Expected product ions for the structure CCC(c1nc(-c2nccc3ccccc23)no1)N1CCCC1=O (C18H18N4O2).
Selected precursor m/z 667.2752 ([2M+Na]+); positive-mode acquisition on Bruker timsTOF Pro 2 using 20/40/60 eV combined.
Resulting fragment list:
abundant (over 30%): 345.132 [C18H18N4NaO2+]
less abundant (5 to 30%): 126.092 [C7H12NO+]
